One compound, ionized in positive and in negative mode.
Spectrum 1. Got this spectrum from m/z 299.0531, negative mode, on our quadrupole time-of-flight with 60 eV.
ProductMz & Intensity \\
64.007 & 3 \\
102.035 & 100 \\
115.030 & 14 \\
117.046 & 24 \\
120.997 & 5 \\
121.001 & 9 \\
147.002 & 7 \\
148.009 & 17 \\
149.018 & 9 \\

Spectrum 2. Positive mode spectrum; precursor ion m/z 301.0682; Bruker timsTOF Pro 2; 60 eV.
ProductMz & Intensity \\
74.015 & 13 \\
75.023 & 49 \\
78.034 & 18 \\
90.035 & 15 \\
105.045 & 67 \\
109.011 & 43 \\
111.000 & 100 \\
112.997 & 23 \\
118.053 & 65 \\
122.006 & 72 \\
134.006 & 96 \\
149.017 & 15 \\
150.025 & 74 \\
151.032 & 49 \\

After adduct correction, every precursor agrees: 300.0604 from 299.0531 as [M-H]-, 300.0609 from 301.0682 as [M+H]+.
{"formula": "C12H16N2O3S2", "fragments": "from the [M-H]- precursor, 149.018 C7H5N2S-; 148.009 C4H6NO3S-; 147.002 C7H3N2S-; 120.997 C3H5O3S-", "smiles": "CCC(CS(=O)(=O)Nc1nsc2ccccc12)OC"}
